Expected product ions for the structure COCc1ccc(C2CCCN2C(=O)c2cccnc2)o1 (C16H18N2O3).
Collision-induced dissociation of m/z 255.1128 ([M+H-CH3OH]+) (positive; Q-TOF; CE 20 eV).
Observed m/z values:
# S above 30% of base peak
106.0291 [C6H4NO+], 255.1132 [C15H15N2O2+]
# M 5-30%
78.0342 [C5H4N+], 149.0839 [C9H11NO+]
# W below 5%
186.0550, 227.1179 [C14H15N2O+]
Collision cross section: 154.0
